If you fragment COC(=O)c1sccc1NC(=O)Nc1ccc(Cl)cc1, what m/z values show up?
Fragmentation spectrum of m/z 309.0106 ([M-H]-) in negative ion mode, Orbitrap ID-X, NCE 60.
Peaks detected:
96.9986 100 C4H3NS-
156.0118 86 C6H6NO2S-
140.9883 62
95.9908 58 C4H2NS-
83.9908 41
98.0065 13 C4H4NS-
123.9856 10 C5H2NOS-
126.0110 4 C6H5ClN-
50.0031 3
72.9748 3
110.0065 3 C5H4NS-
70.9830 2
